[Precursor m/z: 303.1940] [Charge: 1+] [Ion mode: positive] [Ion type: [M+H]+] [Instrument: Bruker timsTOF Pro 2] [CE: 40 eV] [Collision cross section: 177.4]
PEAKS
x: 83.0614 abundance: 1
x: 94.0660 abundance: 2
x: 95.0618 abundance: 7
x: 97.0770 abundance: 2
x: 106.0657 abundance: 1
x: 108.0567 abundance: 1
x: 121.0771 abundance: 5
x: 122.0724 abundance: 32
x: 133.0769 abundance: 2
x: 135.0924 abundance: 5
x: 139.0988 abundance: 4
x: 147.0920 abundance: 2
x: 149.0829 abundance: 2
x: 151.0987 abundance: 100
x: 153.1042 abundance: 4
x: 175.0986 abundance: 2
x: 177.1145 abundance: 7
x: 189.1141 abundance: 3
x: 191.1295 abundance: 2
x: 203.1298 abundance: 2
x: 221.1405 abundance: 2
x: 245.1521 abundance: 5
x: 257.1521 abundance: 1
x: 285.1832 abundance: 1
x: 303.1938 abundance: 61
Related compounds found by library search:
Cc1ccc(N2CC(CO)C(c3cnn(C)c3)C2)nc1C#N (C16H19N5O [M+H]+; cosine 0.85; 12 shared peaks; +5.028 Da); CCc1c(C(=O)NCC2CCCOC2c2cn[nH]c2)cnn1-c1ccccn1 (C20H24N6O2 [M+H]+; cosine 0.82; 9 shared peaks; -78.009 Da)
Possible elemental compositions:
C14H27ClN4O (-2.0 ppm), C15H22N6O (+4.0 ppm), C17H28F2S (-4.2 ppm), C10H22F4N6 (+8.3 ppm), C14H26N2O5 (+8.4 ppm); 16 CHNOPSFCl formulas within 10 ppm
Suggest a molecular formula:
C15H22N6O
Annotate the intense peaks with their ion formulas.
177.1145 C9H13N4+, 151.0987 C7H11N4+, 135.0924 C8H11N2+, 122.0724 C6H8N3+, 95.0618 C5H7N2+
m/z 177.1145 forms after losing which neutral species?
C6H10N2O
Predicted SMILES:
CN(C)c1nccc(N2CC(CO)C(c3cnn(C)c3)C2)n1
Assigned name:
[(3S,4R)-1-[2-(dimethylamino)pyrimidin-4-yl]-4-(1-methyl-1H-pyrazol-4-yl)pyrrolidin-3-yl]methanol
